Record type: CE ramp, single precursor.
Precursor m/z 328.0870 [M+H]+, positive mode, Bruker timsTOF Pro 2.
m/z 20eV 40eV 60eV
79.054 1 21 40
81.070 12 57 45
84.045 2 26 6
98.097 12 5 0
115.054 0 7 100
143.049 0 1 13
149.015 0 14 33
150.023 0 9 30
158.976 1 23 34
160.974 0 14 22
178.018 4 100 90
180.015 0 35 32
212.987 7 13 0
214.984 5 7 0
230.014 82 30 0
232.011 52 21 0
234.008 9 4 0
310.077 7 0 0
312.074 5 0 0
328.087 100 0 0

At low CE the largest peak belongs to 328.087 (C16H20Cl2NO2+); by high CE, 115.054 (C9H7+) is largest.
{"fragments": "230.014 C10H10Cl2NO+; 212.987 C10H7Cl2O+; 158.976 C7H5Cl2+; 150.023 C9H7Cl+; 149.015 C9H6Cl+; 143.049 C10H7O+; 115.054 C9H7+; 98.097 C6H12N+", "formula": "C16H19Cl2NO2", "smiles": "O=C(NC1CCC(O)CC1)C1CC1c1ccc(Cl)cc1Cl"}
